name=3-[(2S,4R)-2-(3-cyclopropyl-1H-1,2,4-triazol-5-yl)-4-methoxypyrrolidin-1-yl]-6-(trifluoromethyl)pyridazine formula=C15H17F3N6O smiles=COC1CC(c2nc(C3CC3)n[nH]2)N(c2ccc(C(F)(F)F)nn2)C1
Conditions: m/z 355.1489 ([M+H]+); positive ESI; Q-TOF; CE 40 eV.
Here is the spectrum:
low abundance [0-5%] | 323.1232 / 120.0560 / 205.0461 / 144.0366
less abundant [5-30%] | 214.0592 / 200.0433 / 246.0853 / 136.0872 / 168.0368 / 164.0434 / 133.0762 / 110.0716 / 78.0343 / 355.1497 / 132.0557
abundant [30-100%] | 220.0694 / 188.0433 / 160.0871
Ion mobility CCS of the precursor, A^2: 178.4
